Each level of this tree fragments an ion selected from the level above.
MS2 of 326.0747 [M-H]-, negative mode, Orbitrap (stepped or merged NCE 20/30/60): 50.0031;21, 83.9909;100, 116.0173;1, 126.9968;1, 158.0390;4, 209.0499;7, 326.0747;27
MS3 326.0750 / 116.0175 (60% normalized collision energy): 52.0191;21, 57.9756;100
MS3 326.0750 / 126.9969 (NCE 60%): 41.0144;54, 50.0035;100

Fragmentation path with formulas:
C12H16N5O2S2-, minus C8H13N3OS gives C4H3N2OS-
- Formula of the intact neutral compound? C12H17N5O2S2
- Can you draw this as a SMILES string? C(C)(CNC(=O)c1ccsn1)Nc1nc(CCOC)ns1
